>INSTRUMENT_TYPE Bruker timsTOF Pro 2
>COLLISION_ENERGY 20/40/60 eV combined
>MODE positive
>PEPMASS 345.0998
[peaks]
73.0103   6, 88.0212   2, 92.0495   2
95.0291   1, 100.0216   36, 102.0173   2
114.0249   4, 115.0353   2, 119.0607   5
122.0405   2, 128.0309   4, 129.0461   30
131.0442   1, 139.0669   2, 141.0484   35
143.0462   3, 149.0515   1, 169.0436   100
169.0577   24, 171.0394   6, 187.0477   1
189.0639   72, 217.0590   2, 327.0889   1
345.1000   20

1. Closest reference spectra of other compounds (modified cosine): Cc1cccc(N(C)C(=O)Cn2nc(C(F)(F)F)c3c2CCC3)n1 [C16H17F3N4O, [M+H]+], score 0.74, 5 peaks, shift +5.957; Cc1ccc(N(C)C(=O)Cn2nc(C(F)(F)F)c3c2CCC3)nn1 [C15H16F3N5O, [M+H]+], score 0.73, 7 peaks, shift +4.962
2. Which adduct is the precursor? [M+H]+
3. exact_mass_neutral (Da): 344.0919
4. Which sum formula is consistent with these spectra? C14H15F3N4OS
5. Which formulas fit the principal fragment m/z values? 189.0639 C8H8F3N2+, 169.0577 C8H7F2N2+, 169.0436 C7H9N2OS+, 141.0484 C6H9N2S+, 119.0607 C7H7N2+, 114.0249 C4H6N2S+, 100.0216 C4H6NS+
6. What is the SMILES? Cc1csc(N(C)C(=O)Cn2nc(C(F)(F)F)c3c2CCC3)n1
